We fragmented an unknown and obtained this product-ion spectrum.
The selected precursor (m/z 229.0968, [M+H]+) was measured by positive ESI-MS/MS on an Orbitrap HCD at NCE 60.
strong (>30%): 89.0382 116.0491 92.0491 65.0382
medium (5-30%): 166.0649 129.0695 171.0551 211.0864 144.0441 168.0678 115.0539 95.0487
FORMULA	C13H12N2O2
SMILES	O=C(O)c1ccccc1-n1ccc(C2CC2)n1
